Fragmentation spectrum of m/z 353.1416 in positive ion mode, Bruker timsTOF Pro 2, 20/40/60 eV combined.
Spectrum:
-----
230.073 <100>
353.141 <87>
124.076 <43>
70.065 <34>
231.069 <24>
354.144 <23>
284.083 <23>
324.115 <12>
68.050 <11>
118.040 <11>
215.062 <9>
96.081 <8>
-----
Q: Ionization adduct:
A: [M+H]+
Q: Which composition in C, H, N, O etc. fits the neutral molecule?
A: C19H17FN4O2
Q: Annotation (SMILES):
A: Fc1ccc(Oc2ccc(-c3noc(C4CC45CCNC5)n3)cn2)cc1
Q: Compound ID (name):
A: 1-{3-[6-(4-fluorophenoxy)pyridin-3-yl]-1,2,4-oxadiazol-5-yl}-5-azaspiro[2.4]heptane
